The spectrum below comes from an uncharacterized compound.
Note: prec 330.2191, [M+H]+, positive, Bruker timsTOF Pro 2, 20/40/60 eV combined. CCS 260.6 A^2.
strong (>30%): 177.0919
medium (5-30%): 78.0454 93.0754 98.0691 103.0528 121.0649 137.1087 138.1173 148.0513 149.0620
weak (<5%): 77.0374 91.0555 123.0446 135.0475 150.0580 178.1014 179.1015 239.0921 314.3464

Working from [M+H]+: M = 330.2191 - 1.0073 = 329.2118 Da.
Mass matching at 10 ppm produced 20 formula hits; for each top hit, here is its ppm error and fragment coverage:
C12H27N9S +2.5 ppm, 25%
C19H27N3O2 +4.5 ppm, 69%
C14H28ClN7 +7.1 ppm, 64%
C12H24FN9O +9.2 ppm, 67%
Equal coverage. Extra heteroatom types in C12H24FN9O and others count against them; C19H27N3O2 stands (+4.5 ppm, RDBE 8).
So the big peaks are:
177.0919 C11H13O2+, loss of C8H15N3
149.0620 C9H9O2+, loss of C10H19N3
138.1173 C8H14N2+, loss of C11H14NO2
137.1087 C8H13N2+, loss of C11H15NO2
121.0649 C8H9O+, loss of C11H19N3O
Verdict: CCOc1ccc2c(c1)C(NCc1cnn(CC(C)C)c1)CCO2 (formula C19H27N3O2).
